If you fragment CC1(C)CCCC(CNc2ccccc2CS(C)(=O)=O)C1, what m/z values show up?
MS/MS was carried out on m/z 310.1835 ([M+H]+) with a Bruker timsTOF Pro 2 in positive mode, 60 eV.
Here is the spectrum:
77.039 4 (C6H5+)
79.055 8 (C6H7+)
81.070 14 (C6H9+)
91.055 38 (C7H7+)
93.058 3 (C6H7N+)
93.070 6 (C7H9+)
95.086 2 (C7H11+)
106.066 6 (C7H8N+)
108.081 2 (C7H10N+)
118.066 5 (C8H8N+)
120.081 100 (C8H10N+)
130.066 2 (C9H8N+)
